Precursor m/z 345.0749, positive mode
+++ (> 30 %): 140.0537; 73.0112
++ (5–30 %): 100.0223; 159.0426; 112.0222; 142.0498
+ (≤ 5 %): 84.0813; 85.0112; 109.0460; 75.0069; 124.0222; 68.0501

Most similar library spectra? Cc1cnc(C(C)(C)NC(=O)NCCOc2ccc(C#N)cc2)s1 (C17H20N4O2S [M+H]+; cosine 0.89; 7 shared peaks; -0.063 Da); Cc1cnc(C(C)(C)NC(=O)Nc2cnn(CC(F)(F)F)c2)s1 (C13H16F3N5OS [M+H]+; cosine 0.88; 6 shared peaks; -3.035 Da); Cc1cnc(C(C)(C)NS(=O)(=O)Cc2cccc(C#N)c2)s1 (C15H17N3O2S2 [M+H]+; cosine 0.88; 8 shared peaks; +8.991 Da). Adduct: [M+H]+. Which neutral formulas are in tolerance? C14H14F6OS (+1.9 ppm), C14H17FN2O3S2 (+3.4 ppm), C8H17ClF4N4O2S (-6.0 ppm), C22H8N4O (-6.4 ppm), C11H19ClFN2O5P (-8.1 ppm); 116 CHNOPSFCl formulas within 10 ppm. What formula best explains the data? C14H17FN2O3S2. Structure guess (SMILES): COc1cc(S(=O)(=O)NC(C)(C)c2ncc(C)s2)ccc1F. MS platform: Bruker timsTOF Pro 2. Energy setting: 60 eV. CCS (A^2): 175.5.
